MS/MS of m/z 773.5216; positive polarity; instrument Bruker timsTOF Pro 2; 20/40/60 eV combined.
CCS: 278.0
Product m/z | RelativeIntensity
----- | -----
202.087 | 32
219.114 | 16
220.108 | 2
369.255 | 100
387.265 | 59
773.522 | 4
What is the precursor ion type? [2M+H]+. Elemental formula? C23H34N2O3. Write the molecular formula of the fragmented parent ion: C46H69N4O6+. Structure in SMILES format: CC(C)(C)C1CCC(O)(CNC(=O)c2cccc(CN3CCCC3=O)c2)CC1.
